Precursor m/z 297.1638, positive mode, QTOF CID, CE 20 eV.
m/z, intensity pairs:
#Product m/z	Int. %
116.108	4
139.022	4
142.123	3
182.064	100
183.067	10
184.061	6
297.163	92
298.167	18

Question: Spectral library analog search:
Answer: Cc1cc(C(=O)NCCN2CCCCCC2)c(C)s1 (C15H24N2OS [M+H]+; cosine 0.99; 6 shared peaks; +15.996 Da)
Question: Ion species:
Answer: [M+H]+
Question: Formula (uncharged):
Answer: C15H24N2O2S
Question: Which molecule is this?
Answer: N-[2-(4-methoxypiperidin-1-yl)ethyl]-2,5-dimethylthiophene-3-carboxamide
Question: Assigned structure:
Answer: COC1CCN(CCNC(=O)c2cc(C)sc2C)CC1
